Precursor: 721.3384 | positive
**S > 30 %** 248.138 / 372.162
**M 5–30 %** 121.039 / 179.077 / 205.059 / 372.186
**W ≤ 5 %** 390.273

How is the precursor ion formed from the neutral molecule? [2M+Na]+. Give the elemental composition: C16H23N5O4. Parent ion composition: C32H46N10NaO8+. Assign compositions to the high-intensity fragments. 248.138 C11H19N3NaO2+; 121.039 C6H5N2O+. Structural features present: urea. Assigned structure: n1oc(C(NC(=O)Nc2nocc2C)C2CCOCC2)nc1C(C)C. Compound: 3-(4-methyl-1,2-oxazol-3-yl)-1-[(oxan-4-yl)[3-(propan-2-yl)-1,2,4-oxadiazol-5-yl]methyl]urea. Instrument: Bruker timsTOF Pro 2. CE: 60 eV. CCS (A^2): 269.5.
